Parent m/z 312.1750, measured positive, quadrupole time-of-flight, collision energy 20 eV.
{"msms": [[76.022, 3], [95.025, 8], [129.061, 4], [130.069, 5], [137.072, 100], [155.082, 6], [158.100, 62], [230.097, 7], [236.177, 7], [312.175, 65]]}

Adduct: [M+H]+
Formula: C15H25N3O2S
Precursor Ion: C15H26N3O2S+
Fragments: 236.177 C13H22N3O+; 230.097 C9H16N3O2S+; 158.100 C8H16NS+; 137.072 C7H9N2O+; 95.025 C4H3N2O+
Rdbe: 5
Smiles: CCC1(CC)CN(C(=O)c2cnn(C(C)C)c2)CCS1=O
